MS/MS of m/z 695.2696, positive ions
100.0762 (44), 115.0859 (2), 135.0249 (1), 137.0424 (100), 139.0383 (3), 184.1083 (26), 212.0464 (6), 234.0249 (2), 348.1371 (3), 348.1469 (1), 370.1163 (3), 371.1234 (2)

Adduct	[2M+H]+
Formula	C17H21N3O3S
Fragments	184.1083 C8H14N3O2+, 137.0424 C8H9S+, 100.0762 C5H10NO+
Smiles	c12sccc1C(C(=O)N1CC(OC)CC1c1nc(C)no1)CCC2
Instrument	Bruker timsTOF Pro 2
Collision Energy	60 eV
Ccs	246.2
